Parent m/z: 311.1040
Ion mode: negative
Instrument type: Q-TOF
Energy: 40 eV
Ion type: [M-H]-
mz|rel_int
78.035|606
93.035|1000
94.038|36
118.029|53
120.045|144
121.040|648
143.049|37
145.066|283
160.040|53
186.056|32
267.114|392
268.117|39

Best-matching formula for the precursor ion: C17H15N2O4-. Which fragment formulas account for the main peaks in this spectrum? 267.114 C16H15N2O2-; 145.066 C10H9O-; 121.040 C6H5N2O-; 93.035 C6H5O-; 78.035 C5H4N-. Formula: C17H16N2O4. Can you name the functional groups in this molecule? carboxylic acid, amide, benzene ring, pyridine. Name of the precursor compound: 5-[(2,3,4,5-tetrahydro-1-benzoxepin-5-yl)carbamoyl]pyridine-2-carboxylic acid. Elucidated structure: O=C(NC1CCCOc2ccccc21)c1ccc(C(=O)O)nc1.
